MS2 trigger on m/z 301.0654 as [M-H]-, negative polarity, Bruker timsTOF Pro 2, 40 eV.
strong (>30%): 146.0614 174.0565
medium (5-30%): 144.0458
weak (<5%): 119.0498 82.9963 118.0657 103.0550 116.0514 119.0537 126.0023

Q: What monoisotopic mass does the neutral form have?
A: 302.0725
Q: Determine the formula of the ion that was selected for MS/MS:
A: C15H13N2O3S-
Q: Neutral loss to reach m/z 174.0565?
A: C5H5NOS
Q: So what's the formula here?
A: C15H14N2O3S
Q: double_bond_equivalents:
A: 10
Q: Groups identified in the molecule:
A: amide, lactam, benzene ring, thiophene
Q: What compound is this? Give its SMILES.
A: CC(NC(=O)c1cccs1)c1ccc2c(c1)NC(=O)CO2
